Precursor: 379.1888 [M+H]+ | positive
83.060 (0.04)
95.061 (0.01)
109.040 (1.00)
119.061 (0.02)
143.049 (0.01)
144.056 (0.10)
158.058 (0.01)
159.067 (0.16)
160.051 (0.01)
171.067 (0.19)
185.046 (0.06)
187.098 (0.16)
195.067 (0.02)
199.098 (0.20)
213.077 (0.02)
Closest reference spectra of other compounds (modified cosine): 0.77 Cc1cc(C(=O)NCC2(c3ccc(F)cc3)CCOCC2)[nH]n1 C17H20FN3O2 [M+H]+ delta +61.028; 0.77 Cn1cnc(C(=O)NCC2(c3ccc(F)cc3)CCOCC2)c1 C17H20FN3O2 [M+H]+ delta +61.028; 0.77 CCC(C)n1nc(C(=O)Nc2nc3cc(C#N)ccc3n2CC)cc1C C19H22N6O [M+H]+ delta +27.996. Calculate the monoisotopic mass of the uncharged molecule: 378.1804. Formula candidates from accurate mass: C22H25F3O2 (+2.3 ppm), C20H22N6O2 (+2.9 ppm), C12H23F5N6O2 (+3.3 ppm), C21H31O2PS (+8.7 ppm), C12H29ClF2N6OS (+9.3 ppm); 81 CHNOPSFCl formulas within 10 ppm. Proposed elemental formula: C20H22N6O2. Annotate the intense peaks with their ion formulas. 187.098 C10H11N4+; 185.046 C9H5N4O+; 171.067 C9H7N4+; 159.067 C8H7N4+; 144.056 C8H6N3+; 109.040 C5H5N2O+; 83.060 C4H7N2+. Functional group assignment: amide, nitrile, benzene ring, imidazole, pyrazole. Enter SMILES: CCn1c(NC(=O)c2cc(C)nn2C2CCOCC2)nc2cc(C#N)ccc21. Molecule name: N-(5-cyano-1-ethyl-1H-1,3-benzodiazol-2-yl)-3-methyl-1-(oxan-4-yl)-1H-pyrazole-5-carboxamide. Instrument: Bruker timsTOF Pro 2. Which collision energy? 60 eV. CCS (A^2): 201.2.
